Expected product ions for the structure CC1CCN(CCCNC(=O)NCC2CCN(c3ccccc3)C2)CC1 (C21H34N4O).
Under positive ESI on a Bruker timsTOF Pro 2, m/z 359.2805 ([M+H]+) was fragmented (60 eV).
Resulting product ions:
5 to 30%: 106.0660 [C7H8N+]; 139.0875 [C7H11N2O+]; 140.1440 [C9H18N+]; 160.1126 [C11H14N+]; 203.1187 [C12H15N2O+]
over 30%: 112.1128 [C7H14N+]; 158.0973 [C11H12N+]; 183.1501 [C10H19N2O+]
CCS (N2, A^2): 186.4
